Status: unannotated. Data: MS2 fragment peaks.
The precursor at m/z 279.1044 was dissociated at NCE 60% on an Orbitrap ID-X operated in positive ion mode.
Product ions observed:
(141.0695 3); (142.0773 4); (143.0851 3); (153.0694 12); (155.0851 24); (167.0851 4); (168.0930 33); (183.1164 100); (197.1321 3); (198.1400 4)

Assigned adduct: [M+H]+. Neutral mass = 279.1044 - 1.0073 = 278.0971 Da.
Mass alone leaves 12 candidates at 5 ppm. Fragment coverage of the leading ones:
C16H11FN4 +1.3 ppm, 44%
C15H18O3S -1.9 ppm, 100%
C5H14ClF3N8 -3.9 ppm, 80%
Assigning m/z 198.1400 as C15H18+ works for C15H18O3S; the same peak has no subformula in C5H14ClF3N8.
Going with C15H18O3S here - most fragments fit it, -1.9 ppm off, RDBE 7.
Major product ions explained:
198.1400 C15H18+, loss of HO3S
183.1164 C14H15+, loss of CH4O3S
155.0851 C12H11+, loss of C3H8O3S
153.0694 C12H9+, loss of C3H10O3S
Here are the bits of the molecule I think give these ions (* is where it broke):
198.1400 *c1cc(C)c2cc(C(C)C)ccc(C)c1-2
155.0851 *c1ccc(C)c2c(*)cc(C)c-2c1
153.0694 *c1ccc(C)c2c(*)cc(C)c-2c1
Conclusion: Gualenic acid, C15H18O3S, Cc1cc(S(=O)(=O)O)c2c(C)ccc(C(C)C)cc1-2.
Can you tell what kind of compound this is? Sesquiterpenoids
